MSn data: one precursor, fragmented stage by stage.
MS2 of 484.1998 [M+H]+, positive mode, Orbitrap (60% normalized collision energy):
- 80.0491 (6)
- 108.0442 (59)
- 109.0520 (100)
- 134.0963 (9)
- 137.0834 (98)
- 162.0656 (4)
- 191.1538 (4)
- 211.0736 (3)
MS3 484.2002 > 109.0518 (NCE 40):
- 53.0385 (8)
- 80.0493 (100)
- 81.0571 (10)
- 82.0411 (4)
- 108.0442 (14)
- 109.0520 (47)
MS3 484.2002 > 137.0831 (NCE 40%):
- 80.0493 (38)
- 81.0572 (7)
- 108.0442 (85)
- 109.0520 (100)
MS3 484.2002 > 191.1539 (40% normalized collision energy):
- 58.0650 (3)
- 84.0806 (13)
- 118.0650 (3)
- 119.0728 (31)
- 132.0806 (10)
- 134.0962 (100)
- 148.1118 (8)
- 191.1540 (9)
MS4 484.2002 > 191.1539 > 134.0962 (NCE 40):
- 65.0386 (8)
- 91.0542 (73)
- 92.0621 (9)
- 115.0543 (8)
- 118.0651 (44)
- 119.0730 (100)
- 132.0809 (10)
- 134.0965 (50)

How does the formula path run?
C24H30N5O4S+ -(C12H11N3O4S)-> C12H19N2+ -(C3H7N)-> C9H12N+
1. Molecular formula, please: C24H29N5O4S
2. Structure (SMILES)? c1cc(NS(=O)(=O)c2cc(C(=O)N3CCN(c4cccc(C)c4)C(C)C3)n[nH]2)ccc1OCC
